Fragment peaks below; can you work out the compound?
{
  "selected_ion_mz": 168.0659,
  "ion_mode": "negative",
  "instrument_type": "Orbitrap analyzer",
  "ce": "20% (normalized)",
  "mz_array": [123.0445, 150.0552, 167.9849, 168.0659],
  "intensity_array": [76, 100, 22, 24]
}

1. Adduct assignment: [M-H]-
2. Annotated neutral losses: H2O (water) to 150.0552
3. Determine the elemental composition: C8H11NO3
4. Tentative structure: NCC(O)c1ccc(O)c(O)c1
5. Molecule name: norepinephrine
6. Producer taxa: Vicia faba, Portulaca oleracea, Homo sapiens, among others
